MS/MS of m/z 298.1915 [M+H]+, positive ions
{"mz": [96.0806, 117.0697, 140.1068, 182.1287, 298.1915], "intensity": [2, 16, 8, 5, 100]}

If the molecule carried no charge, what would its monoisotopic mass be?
297.1841
Elemental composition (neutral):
C18H23N3O
Ring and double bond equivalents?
9
Functional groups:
secondary amine; benzene ring; piperidine
Annotation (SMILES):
c1ccc2c(c1)CCC2c1noc(CCC2CCCNC2)n1
MS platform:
Orbitrap ID-X
Collision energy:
NCE 20
